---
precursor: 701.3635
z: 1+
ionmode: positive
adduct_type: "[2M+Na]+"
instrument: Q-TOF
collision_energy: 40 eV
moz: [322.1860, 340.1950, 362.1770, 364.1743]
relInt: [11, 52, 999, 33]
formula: C18H29NO3S
